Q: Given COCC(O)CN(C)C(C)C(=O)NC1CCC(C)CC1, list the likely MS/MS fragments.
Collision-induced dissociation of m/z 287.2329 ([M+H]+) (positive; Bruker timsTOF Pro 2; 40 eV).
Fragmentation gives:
30-100%: m/z 72.081,146.118
5-30%: m/z 70.065,102.092
0-5%: m/z 71.049,89.060,96.081
